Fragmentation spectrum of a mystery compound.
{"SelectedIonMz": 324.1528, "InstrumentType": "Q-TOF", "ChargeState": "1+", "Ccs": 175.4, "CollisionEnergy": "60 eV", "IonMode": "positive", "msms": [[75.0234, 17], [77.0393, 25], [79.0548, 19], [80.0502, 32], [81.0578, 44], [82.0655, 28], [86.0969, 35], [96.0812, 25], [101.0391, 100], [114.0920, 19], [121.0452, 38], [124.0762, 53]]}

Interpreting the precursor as [M+H]+ gives M = 324.1528 - 1.0073, i.e. 323.1455 Da.
Elemental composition C16H19F2N3O2 (+3.1 ppm, RDBE 8), picked from 34 formulas within 10 ppm.
Assigned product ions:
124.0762 C7H10NO+, loss of C9H10F2N2O
121.0452 C8H6F+, loss of C8H14FN3O2
101.0391 C8H5+, loss of C8H15F2N3O2
96.0812 C6H10N+, loss of C10H10F2N2O2
82.0655 C5H8N+, loss of C11H12F2N2O2
81.0578 C5H7N+, loss of C11H13F2N2O2
75.0234 C6H3+, loss of C10H17F2N3O2
Cleavage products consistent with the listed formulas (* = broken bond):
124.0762 *c1c(C)noc1C(C)C
The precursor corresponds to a C16H19F2N3O2 species with structure Cc1noc(C(C)C)c1NC(=O)NCCc1cc(F)cc(F)c1.
